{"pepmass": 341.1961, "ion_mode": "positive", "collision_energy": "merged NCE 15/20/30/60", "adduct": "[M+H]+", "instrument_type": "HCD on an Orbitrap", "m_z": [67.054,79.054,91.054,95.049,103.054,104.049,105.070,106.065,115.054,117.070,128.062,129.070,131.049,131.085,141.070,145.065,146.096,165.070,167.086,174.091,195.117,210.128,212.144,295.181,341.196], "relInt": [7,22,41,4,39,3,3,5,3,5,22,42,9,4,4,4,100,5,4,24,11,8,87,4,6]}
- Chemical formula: C19H24N4O2
- Structure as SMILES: O=C(NC1CC1)C(c1ccccc1)n1cc(C2(O)CCCCC2)nn1
